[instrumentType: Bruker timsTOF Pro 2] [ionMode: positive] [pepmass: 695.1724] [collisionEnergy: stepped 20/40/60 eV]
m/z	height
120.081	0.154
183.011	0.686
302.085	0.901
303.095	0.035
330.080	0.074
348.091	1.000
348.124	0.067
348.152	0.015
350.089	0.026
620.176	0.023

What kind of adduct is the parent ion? [2M+H]+. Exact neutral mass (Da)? 347.0827. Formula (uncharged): C17H17NO5S. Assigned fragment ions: 348.091 C17H18NO5S+; 302.085 C16H16NO3S+; 183.011 C8H7O3S+. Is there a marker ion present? 120.081 = phenylalanine immonium. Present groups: carboxylic acid, amide, sulfone, benzene ring. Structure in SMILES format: CS(=O)(=O)c1cccc(C(=O)NC(Cc2ccccc2)C(=O)O)c1.
